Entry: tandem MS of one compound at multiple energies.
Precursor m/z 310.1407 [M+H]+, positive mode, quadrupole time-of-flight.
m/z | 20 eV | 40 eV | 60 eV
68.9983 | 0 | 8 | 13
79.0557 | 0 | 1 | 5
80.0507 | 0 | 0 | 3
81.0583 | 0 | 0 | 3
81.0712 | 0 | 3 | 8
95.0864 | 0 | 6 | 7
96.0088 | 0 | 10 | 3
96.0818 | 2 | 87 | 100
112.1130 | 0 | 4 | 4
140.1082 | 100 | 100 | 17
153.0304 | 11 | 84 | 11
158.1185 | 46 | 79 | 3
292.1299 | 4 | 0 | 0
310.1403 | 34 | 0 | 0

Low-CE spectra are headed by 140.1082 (C8H14NO+); high-CE spectra are headed by 96.0818 (C6H10N+).
- Fragment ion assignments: 158.1185 C8H16NO2+; 153.0304 C6H5N2O3+; 140.1082 C8H14NO+; 96.0818 C6H10N+; 96.0088 C4H2NO2+
- Suggest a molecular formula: C14H19N3O5
- SMILES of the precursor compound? Cn1c(=O)[nH]cc(C(=O)N2CCCC(CCC(=O)O)C2)c1=O
